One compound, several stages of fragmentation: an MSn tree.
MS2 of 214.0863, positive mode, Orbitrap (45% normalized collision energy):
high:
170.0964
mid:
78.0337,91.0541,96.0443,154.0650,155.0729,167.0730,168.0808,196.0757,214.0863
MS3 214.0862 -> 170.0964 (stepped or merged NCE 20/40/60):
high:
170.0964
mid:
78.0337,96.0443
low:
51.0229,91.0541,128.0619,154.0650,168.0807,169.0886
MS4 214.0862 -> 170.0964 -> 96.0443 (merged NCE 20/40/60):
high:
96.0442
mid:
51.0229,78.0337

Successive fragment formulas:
C13H12NO2+ -(CO2)-> C12H12N+
Adduct: [M+H]+
Formula: C13H11NO2
Smiles: Cc1c(C(=O)O)cccc1-c1ccccn1
Name: 2-methyl-3-(pyridin-2-yl)benzoic acid
